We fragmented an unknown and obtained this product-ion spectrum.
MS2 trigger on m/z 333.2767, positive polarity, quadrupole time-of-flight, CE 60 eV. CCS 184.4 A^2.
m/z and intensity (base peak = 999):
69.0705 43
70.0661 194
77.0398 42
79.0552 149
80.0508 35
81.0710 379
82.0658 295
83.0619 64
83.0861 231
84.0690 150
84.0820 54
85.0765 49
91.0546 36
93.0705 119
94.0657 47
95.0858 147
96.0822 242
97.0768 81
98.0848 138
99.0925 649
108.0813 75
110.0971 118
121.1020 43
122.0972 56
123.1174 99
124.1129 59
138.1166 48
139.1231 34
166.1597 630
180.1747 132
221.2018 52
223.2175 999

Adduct [M+H]+ -> M = 333.2767 - 1.0073 = 332.2694 Da
With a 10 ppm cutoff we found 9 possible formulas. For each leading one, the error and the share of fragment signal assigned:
C15H33FN6O -1.7 ppm, 92%
C18H32N6 +1.7 ppm, 100%
C15H36N6S -8.4 ppm, 88%
Formula C18H32N6 matches the most product ion signal (+1.7 ppm, 6 rings plus double bonds).
Breaking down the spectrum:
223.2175 C14H27N2+, loss of C4H6N4
166.1597 C11H20N+, loss of C7H13N5
99.0925 C5H11N2+, loss of C13H22N4
96.0822 C6H10N+, loss of C12H23N5
84.0690 C4H8N2+, loss of C14H25N4
83.0861 C6H11+, loss of C12H22N6
82.0658 C5H8N+, loss of C13H25N5
81.0710 C6H9+, loss of C12H24N6
70.0661 C4H8N+, loss of C14H25N5
Suggested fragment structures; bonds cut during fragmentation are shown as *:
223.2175 *CN1CCN(C2CCC(C(C)C)CC2)CC1
99.0925 *CN1CCN(*)CC1
84.0690 *N1CCN(*)CC1
81.0710 *C1CCC(*)CC1
Formula C18H32N6 - structure CC(C)C1CCC(N2CCN(Cc3nnnn3C3CC3)CC2)CC1.
